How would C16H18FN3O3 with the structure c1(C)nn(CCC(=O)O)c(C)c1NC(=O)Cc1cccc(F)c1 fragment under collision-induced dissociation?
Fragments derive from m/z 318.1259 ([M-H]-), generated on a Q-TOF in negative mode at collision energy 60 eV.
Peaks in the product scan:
#Ion m/z	Intensity	label
89.0400	12	C7H5-
95.0495	28
109.0466	54	C7H6F-
110.0724	13	C5H8N3-
115.0184	9	C8H3O-
135.0251	100	C8H4FO-
136.0518	20	C6H6N3O-
CCS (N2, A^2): 170.0
